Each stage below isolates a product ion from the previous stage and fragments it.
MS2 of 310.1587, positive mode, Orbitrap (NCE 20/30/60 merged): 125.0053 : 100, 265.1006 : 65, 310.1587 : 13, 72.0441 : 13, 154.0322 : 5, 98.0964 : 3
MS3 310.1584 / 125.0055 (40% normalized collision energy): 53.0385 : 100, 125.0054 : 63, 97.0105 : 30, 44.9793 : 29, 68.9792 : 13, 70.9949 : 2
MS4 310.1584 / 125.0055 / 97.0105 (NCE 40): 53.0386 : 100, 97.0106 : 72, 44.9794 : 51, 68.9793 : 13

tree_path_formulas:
C15H24N3O2S+, minus C9H19N3O gives C6H5OS+, minus CO gives C5H5S+
1. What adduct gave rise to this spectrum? [M+H]+
2. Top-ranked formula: C15H23N3O2S
3. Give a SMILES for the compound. Cc1csc(C(=O)NCC2CCN(C(=O)N(C)C)CC2)c1
